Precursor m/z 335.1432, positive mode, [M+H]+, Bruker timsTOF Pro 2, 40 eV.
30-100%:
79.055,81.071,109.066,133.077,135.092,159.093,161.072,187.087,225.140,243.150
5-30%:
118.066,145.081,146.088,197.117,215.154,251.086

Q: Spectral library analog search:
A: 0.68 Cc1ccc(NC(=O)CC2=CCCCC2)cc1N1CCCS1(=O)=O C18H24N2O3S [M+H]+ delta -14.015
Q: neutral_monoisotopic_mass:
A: 334.1351
Q: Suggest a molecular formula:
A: C17H22N2O3S
Q: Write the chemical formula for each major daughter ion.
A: 243.150 C15H19N2O+, 225.140 C15H17N2+, 161.072 C9H9N2O+, 135.092 C8H11N2+, 81.071 C6H9+
Q: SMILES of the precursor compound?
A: C=C1CC(C)(C(=O)Nc2ccc(C)c(N3CCCS3(=O)=O)c2)C1
